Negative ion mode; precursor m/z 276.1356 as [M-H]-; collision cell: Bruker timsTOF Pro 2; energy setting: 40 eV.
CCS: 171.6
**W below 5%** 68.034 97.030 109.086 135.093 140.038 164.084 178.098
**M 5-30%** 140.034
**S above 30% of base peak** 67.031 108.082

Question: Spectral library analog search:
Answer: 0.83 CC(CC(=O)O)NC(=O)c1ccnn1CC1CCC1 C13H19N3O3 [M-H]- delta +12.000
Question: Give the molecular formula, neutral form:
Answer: C14H19N3O3
Question: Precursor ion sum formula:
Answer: C14H18N3O3-
Question: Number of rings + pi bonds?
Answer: 7
Question: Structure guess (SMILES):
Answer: O=C(NC1CC(C(=O)O)C1)c1ccnn1C1CCCC1
